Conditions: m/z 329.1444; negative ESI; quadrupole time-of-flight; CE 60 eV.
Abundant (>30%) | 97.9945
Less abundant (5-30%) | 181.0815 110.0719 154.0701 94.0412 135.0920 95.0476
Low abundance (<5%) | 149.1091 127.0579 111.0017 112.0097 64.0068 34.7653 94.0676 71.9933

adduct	[M-H]-
candidate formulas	C9H24ClFN8S (-0.1 ppm), C17H22N4OS (+0.7 ppm), C9H26N6O3S2 (+2.7 ppm); 45 CHNOPSFCl formulas within 10 ppm
formula	C17H22N4OS
groups	urea; pyridine; thiazole
smiles	C1CCCc2nc(NC(=O)NCCc3ccccn3)sc2CC1
